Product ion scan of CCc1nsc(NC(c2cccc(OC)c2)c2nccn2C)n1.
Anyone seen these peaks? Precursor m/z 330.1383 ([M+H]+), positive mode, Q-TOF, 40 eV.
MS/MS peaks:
high, 30-100%: [186.0794	201.1028]
mid, 5-30%: [158.0841	157.0765]
low, 0-5%: [160.0763	185.0710]
Ion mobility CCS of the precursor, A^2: 177.7
